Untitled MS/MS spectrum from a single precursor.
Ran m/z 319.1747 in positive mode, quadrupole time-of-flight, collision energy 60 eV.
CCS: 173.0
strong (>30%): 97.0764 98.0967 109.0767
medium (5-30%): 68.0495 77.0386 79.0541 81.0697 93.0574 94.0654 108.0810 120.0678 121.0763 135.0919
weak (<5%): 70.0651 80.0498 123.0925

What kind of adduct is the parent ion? [M+H]+
Can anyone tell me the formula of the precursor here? C14H22F3N4O+
Empirical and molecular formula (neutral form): C14H21F3N4O
Output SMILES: Cc1n[nH]c(C)c1C1CCCCCN1C(=O)NCC(F)(F)F
